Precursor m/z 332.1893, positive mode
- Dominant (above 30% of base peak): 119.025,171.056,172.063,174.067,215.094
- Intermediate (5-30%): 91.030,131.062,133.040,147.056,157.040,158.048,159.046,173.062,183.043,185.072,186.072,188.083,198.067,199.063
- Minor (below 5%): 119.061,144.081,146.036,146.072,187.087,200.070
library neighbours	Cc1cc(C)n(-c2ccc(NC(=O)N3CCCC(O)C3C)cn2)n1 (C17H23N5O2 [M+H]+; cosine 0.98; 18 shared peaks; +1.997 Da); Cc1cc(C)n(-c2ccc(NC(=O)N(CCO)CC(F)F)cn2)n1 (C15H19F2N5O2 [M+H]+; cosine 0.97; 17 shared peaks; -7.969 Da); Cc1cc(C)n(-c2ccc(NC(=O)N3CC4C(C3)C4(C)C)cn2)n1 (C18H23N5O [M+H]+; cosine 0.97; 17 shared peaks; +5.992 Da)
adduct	[M+H]+
neutral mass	331.1808
candidate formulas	C15H27FN3O2P (-1.4 ppm), C17H22FN5O (+3.6 ppm), C13H27F2NO6 (+4.2 ppm); 22 CHNOPSFCl formulas within 10 ppm
formula	C17H22FN5O
precursor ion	C17H23FN5O+
smiles	Cc1cc(C)n(-c2ccc(NC(=O)N3CCCC(C)(F)C3)cn2)n1
name	N-[6-(3,5-dimethyl-1H-pyrazol-1-yl)pyridin-3-yl]-3-fluoro-3-methylpiperidine-1-carboxamide
instrument	Bruker timsTOF Pro 2
collision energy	60 eV
ccs	185.0
